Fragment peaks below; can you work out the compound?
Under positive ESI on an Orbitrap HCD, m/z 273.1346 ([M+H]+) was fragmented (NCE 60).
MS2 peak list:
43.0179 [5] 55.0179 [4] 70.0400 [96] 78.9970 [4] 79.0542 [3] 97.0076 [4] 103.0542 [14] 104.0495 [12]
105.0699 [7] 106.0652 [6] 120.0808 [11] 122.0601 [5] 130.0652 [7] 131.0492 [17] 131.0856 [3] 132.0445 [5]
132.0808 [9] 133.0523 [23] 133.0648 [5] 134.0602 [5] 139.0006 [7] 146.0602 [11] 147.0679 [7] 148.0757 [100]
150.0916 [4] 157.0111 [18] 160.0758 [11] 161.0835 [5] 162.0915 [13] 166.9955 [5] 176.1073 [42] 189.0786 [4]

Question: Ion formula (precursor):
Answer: C14H17N4O2+
Question: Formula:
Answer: C14H16N4O2
Question: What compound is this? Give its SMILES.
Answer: CC(C(=O)N1CCCc2cccc(O)c21)n1cncn1
